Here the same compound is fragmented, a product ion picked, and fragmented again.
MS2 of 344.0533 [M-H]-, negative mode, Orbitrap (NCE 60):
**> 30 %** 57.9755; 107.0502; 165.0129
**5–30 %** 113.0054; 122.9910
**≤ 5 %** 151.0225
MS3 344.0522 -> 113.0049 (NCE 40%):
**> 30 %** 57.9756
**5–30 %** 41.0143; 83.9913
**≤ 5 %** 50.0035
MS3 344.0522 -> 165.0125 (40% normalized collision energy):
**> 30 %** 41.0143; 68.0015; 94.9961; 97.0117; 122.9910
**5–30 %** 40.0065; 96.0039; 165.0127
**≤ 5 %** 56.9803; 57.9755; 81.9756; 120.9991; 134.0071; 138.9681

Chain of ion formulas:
C16H14N3O2S2- -(C13H11O2S)-> C3H3N3S-
Question: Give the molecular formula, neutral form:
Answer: C16H15N3O2S2
Question: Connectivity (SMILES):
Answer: Cc1ccc(OCc2nnc(NC(=O)Cc3cccs3)s2)cc1
